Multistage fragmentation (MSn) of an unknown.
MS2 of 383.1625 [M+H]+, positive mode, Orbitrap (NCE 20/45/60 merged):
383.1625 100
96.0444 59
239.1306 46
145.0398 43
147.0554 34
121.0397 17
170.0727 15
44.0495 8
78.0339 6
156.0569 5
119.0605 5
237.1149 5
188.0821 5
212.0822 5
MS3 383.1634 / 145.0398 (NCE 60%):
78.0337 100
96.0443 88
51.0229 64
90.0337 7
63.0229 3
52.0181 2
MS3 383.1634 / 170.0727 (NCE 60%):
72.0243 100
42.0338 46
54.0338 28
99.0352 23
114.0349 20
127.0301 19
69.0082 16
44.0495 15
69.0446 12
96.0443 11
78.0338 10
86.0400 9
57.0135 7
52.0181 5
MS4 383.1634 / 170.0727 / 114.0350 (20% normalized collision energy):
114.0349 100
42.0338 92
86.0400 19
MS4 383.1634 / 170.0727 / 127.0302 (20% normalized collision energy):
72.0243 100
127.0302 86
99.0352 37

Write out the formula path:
C19H20FN6O2+, minus C11H15FN4O gives C8H5N2O+
C19H20FN6O2+, minus C12H11N3O gives C7H9FN3O+, minus C2H4N2 gives C5H5FNO+
C19H20FN6O2+, minus C12H11N3O gives C7H9FN3O+, minus C2H5N gives C5H4FN2O+
FORMULA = C19H19FN6O2
SMILES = Cc1nc(N2CC3CN(c4cc(=O)n5ccccc5n4)CC3C2)[nH]c(=O)c1F
